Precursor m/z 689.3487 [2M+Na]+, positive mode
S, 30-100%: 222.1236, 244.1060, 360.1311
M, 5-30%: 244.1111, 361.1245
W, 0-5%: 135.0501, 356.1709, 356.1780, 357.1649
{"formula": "C16H23N5O3", "smiles": "CC(C)c1nc(C2CCCN2Cc2cc(=O)n(C)c(=O)n2C)no1", "instrument": "Bruker timsTOF Pro 2", "collision_energy": "40 eV", "ccs": "252.1"}
